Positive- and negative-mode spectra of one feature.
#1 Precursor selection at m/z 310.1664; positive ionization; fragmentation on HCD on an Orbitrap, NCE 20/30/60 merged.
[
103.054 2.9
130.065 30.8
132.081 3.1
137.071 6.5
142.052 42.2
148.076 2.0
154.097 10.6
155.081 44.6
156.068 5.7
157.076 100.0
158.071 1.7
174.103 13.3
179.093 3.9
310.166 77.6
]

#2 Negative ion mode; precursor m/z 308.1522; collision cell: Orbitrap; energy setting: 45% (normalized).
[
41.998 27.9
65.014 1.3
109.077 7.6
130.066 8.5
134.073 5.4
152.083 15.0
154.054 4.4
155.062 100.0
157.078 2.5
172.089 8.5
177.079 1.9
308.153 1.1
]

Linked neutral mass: 309.1591 from 310.1664 as [M+H]+, 309.1595 from 308.1522 as [M-H]-
FORMULA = C17H19N5O
FRAGMENTS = from the [M+H]+ precursor, 174.103 C10H12N3+, 157.076 C10H9N2+, 154.097 C7H12N3O+, 142.052 C9H6N2+, 130.065 C9H8N+
SMILES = Cc1[nH]c2ccccc2c1C=NNC(=O)c1cc(C(C)C)[nH]n1
